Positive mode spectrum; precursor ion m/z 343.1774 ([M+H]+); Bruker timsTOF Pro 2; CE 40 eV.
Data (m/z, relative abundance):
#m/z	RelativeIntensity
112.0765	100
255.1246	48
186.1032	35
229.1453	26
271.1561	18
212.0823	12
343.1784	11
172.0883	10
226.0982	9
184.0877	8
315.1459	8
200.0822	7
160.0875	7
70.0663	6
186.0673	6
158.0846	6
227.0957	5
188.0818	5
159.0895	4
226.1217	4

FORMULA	C18H22N4O3
SMILES	C1CN(C(C)=O)CCN1c1c(C(=O)OCC)cnc2nc(C)ccc12
NAME	ethyl 4-(4-acetylpiperazin-1-yl)-7-methyl-1,8-naphthyridine-3-carboxylate
